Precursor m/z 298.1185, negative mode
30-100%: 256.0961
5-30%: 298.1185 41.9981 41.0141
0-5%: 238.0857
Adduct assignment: [M-H]-
What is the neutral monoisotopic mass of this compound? 299.1261
Formulas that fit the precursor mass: C11H17F4N3O2 (+0.3 ppm), C11H26ClN3S2 (+0.4 ppm), C11H18ClN7O (-1.2 ppm), C8H21N5O5S (-1.9 ppm); 16 CHNOPSFCl formulas within 5 ppm
Which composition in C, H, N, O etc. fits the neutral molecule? C11H18ClN7O
Identify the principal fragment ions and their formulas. 238.0857 C10H13ClN5-; 41.9981 CNO-; 41.0141 CHN2-
Putative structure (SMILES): CCN(c1nc(N)c(C(=O)N=C(N)N)nc1Cl)C(C)C
Any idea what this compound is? EIPA
Instrument: Orbitrap ID-X
Energy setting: 20% (normalized)
